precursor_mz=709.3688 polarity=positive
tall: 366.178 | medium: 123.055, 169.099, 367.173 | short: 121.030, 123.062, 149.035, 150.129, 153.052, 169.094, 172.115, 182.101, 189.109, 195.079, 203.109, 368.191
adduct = [2M+Na]+
neutral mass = 343.1896
formula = C19H25N3O3
precursor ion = C38H50N6NaO6+
fragments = 150.129 C10H16N+, 123.055 C6H7N2O+
rdbe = 9
name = ethyl 1-methyl-4-{[(4-phenylbutan-2-yl)carbamoyl]amino}-1H-pyrrole-2-carboxylate
smiles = CCOC(=O)c1cc(NC(=O)NC(C)CCc2ccccc2)cn1C
instrument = Bruker timsTOF Pro 2
collision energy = 60 eV
ccs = 266.3
